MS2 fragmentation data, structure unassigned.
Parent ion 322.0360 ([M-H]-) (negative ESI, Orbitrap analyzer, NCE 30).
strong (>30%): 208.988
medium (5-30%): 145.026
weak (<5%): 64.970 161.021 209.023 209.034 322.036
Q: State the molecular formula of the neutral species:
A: C12H12F3NO4S
Q: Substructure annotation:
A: carboxylic acid; sulfonamide; benzene ring; pyrrolidine; trifluoromethyl
Q: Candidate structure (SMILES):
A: O=C(O)C1CCCN1S(=O)(=O)c1cccc(C(F)(F)F)c1
